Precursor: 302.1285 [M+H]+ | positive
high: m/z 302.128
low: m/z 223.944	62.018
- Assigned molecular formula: C19H15N3O
- Which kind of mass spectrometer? Orbitrap ID-X
- Which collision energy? NCE 20%
